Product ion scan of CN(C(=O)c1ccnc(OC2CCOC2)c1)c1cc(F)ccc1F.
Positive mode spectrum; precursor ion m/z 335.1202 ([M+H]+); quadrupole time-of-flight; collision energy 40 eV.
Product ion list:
{305.1086   22 / 265.0791   1000 / 247.0684   257 / 237.0839   83 / 220.0572   93 / 219.0735   77 / 170.0419   90 / 142.0470   129 / 124.0397   26 / 122.0241   193 / 95.0368   193 / 94.0292   82 / 71.0494   58}
